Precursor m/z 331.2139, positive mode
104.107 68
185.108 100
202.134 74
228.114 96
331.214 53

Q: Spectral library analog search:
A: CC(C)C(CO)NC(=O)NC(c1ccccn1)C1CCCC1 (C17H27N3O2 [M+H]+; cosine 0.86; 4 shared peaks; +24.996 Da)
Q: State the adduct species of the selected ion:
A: [M+H]+
Q: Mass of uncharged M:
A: 330.2056
Q: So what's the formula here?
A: C18H26N4O2
Q: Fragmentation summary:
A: 228.114 C13H14N3O+; 202.134 C12H16N3+; 185.108 C12H13N2+; 104.107 C5H14NO+
Q: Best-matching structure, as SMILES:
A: CC(C)C(CO)NC(=O)NC1CCCN(c2ccccc2C#N)C1
Q: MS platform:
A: Bruker timsTOF Pro 2
Q: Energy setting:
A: 20 eV
Q: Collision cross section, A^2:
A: 180.1
